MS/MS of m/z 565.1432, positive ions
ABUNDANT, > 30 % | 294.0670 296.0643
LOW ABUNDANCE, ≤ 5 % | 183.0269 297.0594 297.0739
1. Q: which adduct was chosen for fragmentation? [2M+Na]+
2. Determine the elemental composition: C13H15ClFNO2
3. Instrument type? Bruker timsTOF Pro 2
4. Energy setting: 40 eV
5. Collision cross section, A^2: 222.0
